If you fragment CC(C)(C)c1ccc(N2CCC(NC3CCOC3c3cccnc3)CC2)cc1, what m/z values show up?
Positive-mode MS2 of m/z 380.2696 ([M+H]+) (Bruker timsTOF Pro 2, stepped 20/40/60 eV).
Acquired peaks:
• (106.0651,0.04)
• (132.0809,0.13)
• (147.1040,0.07)
• (160.1125,0.56)
• (162.1278,0.19)
• (186.1282,0.06)
• (188.1439,0.09)
• (200.1438,0.05)
• (201.1511,0.09)
• (216.1751,1.00)
• (324.2072,0.05)
• (380.2699,0.82)
